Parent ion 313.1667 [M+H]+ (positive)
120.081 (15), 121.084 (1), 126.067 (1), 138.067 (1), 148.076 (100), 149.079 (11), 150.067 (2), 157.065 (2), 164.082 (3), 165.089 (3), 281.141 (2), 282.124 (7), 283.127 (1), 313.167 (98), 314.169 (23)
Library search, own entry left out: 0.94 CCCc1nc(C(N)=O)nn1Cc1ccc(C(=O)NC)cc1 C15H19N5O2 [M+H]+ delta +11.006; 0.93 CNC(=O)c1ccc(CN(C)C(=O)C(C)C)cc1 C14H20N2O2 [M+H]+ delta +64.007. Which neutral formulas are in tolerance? C17H20N4O2 (+2.6 ppm), C16H25ClN2O2 (-3.3 ppm), C17H28OS2 (+4.1 ppm), C14H24ClF3N2 (+4.5 ppm), C16H24O6 (+6.8 ppm); 31 CHNOPSFCl formulas within 10 ppm. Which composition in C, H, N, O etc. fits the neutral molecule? C17H20N4O2. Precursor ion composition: C17H21N4O2+. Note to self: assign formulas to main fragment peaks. 282.124 C16H16N3O2+; 148.076 C9H10NO+; 120.081 C8H10N+. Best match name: 4-{[cyclopropyl(4-methoxypyrimidin-2-yl)amino]methyl}-N-methylbenzamide. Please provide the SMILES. N(C)C(=O)c1ccc(CN(c2nccc(OC)n2)C2CC2)cc1. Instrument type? Bruker timsTOF Pro 2. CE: 20 eV. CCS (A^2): 179.6.
